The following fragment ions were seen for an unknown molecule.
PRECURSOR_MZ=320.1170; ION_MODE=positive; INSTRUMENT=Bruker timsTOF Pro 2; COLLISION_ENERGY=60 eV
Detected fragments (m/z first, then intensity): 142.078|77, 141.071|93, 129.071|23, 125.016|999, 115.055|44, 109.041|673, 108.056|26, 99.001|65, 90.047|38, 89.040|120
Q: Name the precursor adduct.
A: [M+H]+
Q: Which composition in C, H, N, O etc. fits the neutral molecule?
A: C16H18ClN3O2
Q: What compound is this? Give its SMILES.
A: c1cc(CC2(NC(=O)c3cc(C)n[nH]3)CCOC2)ccc1Cl
Q: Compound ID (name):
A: N-{3-[(4-chlorophenyl)methyl]oxolan-3-yl}-3-methyl-1H-pyrazole-5-carboxamide
